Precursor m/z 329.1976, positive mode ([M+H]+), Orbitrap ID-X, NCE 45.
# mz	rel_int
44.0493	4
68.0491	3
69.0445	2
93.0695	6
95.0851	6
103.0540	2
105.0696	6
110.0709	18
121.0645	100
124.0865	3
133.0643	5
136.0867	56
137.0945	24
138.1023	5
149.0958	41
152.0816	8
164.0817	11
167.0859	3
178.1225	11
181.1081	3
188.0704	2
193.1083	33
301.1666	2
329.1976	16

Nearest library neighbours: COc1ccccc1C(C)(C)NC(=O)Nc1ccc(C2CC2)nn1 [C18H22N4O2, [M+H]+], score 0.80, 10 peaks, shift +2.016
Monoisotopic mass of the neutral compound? 328.1899
State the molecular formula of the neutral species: C18H24N4O2
Output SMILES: CCOc1ccccc1CCNC(=O)C1CCc2nc(C)nn2C1
